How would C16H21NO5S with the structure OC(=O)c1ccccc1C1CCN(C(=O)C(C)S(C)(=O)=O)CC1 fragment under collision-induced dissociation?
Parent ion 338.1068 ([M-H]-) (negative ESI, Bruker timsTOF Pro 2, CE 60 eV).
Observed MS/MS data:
S (>30%)	63.9638 [O2S-], 78.9863 [CH3O2S-], 91.9936 [C2H4O2S-], 107.0178 [C3H7O2S-]
M (5-30%)	73.9834 [C2H2OS-]
W (<5%)	90.9854 [C2H3O2S-], 98.0613 [C5H8NO-], 133.0635
CCS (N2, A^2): 180.8
